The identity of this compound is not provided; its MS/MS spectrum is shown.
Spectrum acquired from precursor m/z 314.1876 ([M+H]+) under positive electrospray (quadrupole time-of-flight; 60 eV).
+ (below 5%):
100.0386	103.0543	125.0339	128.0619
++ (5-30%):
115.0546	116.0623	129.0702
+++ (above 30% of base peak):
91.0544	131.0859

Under [M+H]+, neutral M equals 314.1876 - 1.0073 = 313.1803 Da.
My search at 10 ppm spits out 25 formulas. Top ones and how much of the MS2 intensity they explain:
C11H23N9S +2.0 ppm, 98%
C18H23N3O2 +4.1 ppm, 98%
C23H23N -8.7 ppm, 98%
C11H20FN9O +9.1 ppm, 99%
Explained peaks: C18H23N3O2 ties C11H20FN9O. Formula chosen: C18H23N3O2 (+4.1 ppm, RDBE 9).
What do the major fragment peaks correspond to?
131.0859 C10H11+, loss of C8H13N3O2
129.0702 C10H9+, loss of C8H15N3O2
116.0623 C9H8+, loss of C9H16N3O2
115.0546 C9H7+, loss of C9H17N3O2
91.0544 C7H7+, loss of C11H17N3O2; benzyl/tropylium
Portions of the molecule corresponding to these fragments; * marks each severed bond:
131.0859 *C1CCCc2ccccc21
129.0702 *C1CCCc2ccccc21
116.0623 *CCCc1ccccc1*
115.0546 *CCCc1ccccc1*
Final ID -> CC(C)c1nnc(CCC(=O)NC2CCCc3ccccc32)o1 | C18H23N3O2
